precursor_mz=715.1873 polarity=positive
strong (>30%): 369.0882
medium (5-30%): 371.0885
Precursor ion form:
[2M+Na]+
Formula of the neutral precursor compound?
C17H18N2O4S
For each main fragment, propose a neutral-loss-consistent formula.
369.0882 C17H18N2NaO4S+
Count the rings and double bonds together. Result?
10
Instrument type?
Bruker timsTOF Pro 2
Which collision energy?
60 eV
CCS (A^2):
259.2
